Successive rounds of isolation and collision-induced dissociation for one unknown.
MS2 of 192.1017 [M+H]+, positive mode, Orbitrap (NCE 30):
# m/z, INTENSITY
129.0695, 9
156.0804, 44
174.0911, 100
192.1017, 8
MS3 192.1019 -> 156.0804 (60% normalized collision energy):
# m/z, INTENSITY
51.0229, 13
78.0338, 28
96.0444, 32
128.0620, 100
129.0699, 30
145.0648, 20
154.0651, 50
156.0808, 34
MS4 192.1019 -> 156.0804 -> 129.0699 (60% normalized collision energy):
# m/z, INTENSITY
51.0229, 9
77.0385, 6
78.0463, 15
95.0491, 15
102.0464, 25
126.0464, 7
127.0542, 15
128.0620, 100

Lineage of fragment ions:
C11H14NO2+ -(H4O2)-> C11H10N+ -(CHN)-> C10H9+
FORMULA: C11H13NO2
SMILES: O=C(O)c1ccccc1N1CCCC1
